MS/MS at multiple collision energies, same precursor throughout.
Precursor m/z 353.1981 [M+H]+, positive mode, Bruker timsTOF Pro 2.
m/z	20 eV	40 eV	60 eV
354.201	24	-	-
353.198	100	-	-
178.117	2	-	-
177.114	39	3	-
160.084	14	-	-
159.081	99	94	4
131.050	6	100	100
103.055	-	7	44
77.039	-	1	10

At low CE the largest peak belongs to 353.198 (C20H25N4O2+); by high CE, 131.050 (C9H7O+) is largest.
Question: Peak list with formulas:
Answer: 177.114 C9H13N4+; 159.081 C11H11O+; 131.050 C9H7O+; 103.055 C8H7+
Question: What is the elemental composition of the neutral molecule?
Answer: C20H24N4O2
Question: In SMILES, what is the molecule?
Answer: NC(=O)c1c[nH]nc1C1CCCN(C(=O)c2ccc(C3CCC3)cc2)C1
